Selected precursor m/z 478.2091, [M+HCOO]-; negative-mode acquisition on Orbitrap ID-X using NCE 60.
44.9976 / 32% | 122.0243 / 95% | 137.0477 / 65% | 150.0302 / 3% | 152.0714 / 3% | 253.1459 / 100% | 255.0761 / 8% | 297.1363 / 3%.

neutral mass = 433.2114
formula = C24H27N5O3
fragments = 253.1459 C15H17N4-
smiles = c1cc(N2CCCCC2)nnc1-c1cccc(NC(=O)Nc2ccc(OC)cc2OC)c1
name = 3-(2,4-DIMETHOXYPHENYL)-1-{3-[6-(PIPERIDIN-1-YL)PYRIDAZIN-3-YL]PHENYL}UREA
